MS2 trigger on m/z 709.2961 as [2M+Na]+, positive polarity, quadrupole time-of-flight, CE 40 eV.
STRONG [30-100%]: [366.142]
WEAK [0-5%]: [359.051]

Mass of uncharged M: 343.1532. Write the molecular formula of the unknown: C18H21N3O4. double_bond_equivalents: 10.
